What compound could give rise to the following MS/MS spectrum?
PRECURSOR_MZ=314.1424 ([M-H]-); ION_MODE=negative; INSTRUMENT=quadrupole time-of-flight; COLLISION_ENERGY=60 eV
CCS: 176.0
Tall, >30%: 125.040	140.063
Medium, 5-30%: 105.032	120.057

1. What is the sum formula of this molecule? C16H18FN5O
2. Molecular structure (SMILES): c1cncc(C2C(Nc3ncnc(CC)c3F)CC(=O)N2C)c1
